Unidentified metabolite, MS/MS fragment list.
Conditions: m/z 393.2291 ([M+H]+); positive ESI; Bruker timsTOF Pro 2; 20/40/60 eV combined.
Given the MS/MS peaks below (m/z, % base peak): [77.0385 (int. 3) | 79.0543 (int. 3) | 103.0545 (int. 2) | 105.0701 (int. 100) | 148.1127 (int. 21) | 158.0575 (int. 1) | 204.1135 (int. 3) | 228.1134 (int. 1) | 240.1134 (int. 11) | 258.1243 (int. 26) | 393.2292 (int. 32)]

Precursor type [M+H]+; M(neutral) = 393.2291 - 1.0073 = 392.2218 Da.
A 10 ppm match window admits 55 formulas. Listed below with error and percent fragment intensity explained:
C23H28N4O2 +1.5 ppm, 99%
C13H26F2N10O2 +2.5 ppm, 98%
C13H29FN10OS -3.1 ppm, 97%
We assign C23H28N4O2, which fits the MS/MS peaks best (+1.5 ppm; RDBE = 12).
Fragment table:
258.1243 C14H16N3O2+, loss of C9H13N
240.1134 C14H14N3O+, loss of C9H15NO
148.1127 C10H14N+, loss of C13H15N3O2
105.0701 C8H9+, loss of C15H20N4O2
79.0543 C6H7+, loss of C17H22N4O2
The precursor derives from N-(1,5-dimethyl-3-oxo-2-phenyl-2,3-dihydro-1H-pyrazol-4-yl)-3-{methyl[(4-methylphenyl)methyl]amino}propanamide (C23H28N4O2), SMILES Cc1ccc(CN(C)CCC(=O)Nc2c(C)n(C)n(-c3ccccc3)c2=O)cc1.
